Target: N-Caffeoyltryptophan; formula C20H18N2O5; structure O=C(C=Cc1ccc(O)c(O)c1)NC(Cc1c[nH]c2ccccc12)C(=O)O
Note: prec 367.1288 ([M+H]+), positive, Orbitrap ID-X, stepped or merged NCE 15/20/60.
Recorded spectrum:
**high (> 30 %)** 135.0439,163.0388
**mid (5–30 %)** 89.0382,117.0332,145.0282,146.0599,188.0705,205.0971
